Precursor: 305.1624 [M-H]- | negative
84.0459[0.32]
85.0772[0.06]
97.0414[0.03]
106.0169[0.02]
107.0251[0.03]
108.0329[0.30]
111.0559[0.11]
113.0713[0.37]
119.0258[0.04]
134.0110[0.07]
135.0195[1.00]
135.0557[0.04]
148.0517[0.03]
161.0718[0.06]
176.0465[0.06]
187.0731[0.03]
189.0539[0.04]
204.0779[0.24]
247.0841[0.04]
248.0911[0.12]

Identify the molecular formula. C15H22N4O3. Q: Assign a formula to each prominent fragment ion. 135.0195 C6H3N2O2-; 113.0713 C5H9N2O-; 84.0459 C4H6NO-. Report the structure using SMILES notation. CC(C)COc1ccc(NC(=O)N2CCNC(=O)C2C)cn1. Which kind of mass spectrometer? Bruker timsTOF Pro 2. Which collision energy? 40 eV. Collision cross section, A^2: 184.6.
